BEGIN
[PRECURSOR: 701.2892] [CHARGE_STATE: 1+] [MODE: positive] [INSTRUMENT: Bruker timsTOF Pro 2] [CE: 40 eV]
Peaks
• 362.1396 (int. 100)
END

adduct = [2M+Na]+
formula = C18H18FN5O
